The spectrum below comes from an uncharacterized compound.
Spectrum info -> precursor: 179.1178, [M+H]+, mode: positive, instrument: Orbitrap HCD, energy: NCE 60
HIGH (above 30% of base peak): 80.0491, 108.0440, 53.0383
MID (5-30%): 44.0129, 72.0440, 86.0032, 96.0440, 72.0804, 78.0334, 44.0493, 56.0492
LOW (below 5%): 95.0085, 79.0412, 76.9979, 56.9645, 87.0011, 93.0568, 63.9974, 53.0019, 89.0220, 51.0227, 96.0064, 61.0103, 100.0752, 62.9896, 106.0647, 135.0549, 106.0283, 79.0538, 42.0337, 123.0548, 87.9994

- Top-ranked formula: C10H14N2O
- Candidate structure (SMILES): c1ccc(C(=O)N(CC)CC)cn1
- Assigned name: Nikethamide
